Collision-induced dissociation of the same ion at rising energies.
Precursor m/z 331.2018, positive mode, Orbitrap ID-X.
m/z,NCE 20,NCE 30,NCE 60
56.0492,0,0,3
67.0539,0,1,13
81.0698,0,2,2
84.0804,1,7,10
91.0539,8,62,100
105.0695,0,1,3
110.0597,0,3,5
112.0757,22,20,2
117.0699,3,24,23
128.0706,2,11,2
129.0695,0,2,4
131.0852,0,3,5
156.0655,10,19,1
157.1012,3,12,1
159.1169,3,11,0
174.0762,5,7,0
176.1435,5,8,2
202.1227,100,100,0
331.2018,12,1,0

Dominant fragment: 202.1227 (C13H16NO+) at low energy, 91.0539 (C7H7+) at high energy.
{"adduct": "[M+H]+", "fragments": "202.1227 C13H16NO+; 159.1169 C12H15+; 157.1012 C12H13+; 156.0655 C7H10NO3+; 128.0706 C6H10NO2+; 117.0699 C9H9+; 112.0757 C6H10NO+; 91.0539 C7H7+", "formula": "C19H26N2O3", "smiles": "C1CN(C(=O)N2CCC(Cc3ccccc3)CC2)CCC1C(=O)O"}
